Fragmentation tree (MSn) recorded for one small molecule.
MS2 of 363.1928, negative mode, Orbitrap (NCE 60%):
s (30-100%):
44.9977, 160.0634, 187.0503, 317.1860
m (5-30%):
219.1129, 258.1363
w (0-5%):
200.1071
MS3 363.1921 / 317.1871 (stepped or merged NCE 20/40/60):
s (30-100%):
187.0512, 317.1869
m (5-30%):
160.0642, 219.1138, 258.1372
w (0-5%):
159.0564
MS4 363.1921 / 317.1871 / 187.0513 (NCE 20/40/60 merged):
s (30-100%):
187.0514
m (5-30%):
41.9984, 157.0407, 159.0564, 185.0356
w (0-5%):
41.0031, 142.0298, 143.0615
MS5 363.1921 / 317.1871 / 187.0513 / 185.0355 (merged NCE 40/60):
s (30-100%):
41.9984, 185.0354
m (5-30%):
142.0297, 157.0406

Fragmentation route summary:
C19H27N2O5-, minus CH2O2 gives C18H25N2O3-, minus C8H18O gives C10H7N2O2-, minus H2 gives C10H5N2O2-
1. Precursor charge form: [M+HCOO]-
2. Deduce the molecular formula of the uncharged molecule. C18H26N2O3
3. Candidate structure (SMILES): COCCN1C(=O)CCc2cc(NC(=O)CC(C)(C)C)ccc21
4. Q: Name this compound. N-[1-(2-METHOXYETHYL)-2-OXO-1,2,3,4-TETRAHYDROQUINOLIN-6-YL]-3,3-DIMETHYLBUTANAMIDE
